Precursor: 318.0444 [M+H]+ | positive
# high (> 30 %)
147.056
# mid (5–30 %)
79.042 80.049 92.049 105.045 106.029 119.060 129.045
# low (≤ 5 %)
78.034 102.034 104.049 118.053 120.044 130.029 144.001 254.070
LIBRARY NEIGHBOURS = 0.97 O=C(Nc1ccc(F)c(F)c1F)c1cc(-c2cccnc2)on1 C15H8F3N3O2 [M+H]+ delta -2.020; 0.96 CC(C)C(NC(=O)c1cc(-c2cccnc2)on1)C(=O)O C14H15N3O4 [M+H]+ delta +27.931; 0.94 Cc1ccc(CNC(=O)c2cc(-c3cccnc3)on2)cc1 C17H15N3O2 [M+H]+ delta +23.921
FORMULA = C15H9ClFN3O2
FRAGMENTS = 147.056 C8H7N2O+; 129.045 C8H5N2+; 119.060 C7H7N2+; 80.049 C5H6N+; 79.042 C5H5N+
SMILES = O=C(Nc1ccc(F)c(Cl)c1)c1cc(-c2cccnc2)on1
INSTRUMENT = Bruker timsTOF Pro 2
COLLISION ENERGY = 40 eV
CCS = 183.8
